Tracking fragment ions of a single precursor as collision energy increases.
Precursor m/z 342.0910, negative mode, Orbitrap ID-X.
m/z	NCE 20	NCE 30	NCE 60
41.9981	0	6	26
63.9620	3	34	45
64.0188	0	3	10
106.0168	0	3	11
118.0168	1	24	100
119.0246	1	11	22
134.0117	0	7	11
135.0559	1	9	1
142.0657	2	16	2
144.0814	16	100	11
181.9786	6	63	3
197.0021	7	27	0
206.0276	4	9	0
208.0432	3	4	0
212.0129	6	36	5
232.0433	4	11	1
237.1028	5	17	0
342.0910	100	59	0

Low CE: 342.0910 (C17H16N3O3S-) most intense. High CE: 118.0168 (C6H2N2O-) most intense.
1. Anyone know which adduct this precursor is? [M-H]-
2. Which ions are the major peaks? 212.0129 C7H6N3O3S-, 197.0021 C7H5N2O3S-, 181.9786 C6H2N2O3S-, 144.0814 C10H10N-, 119.0246 C6H3N2O-, 118.0168 C6H2N2O-, 63.9620 O2S-
3. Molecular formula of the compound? C17H17N3O3S
4. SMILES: Cc1ccc2c(c1)CCC2NS(=O)(=O)c1cnc2onc(C)c2c1
